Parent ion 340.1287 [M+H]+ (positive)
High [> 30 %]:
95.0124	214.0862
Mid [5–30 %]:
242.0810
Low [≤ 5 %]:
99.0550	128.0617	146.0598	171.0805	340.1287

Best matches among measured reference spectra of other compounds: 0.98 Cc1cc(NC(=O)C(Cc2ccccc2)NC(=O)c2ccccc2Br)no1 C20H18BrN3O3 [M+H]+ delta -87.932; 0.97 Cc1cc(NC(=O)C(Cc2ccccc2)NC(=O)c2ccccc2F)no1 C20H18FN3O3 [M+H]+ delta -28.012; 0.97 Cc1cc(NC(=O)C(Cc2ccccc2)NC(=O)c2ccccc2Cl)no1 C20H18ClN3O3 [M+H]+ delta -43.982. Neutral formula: C18H17N3O4. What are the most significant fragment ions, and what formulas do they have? 242.0810 C14H12NO3+, 214.0862 C13H12NO2+, 99.0550 C4H7N2O+, 95.0124 C5H3O2+. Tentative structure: Cc1cc(NC(=O)C(Cc2ccccc2)NC(=O)c2ccco2)no1. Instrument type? Orbitrap ID-X. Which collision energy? merged NCE 15/20/60.
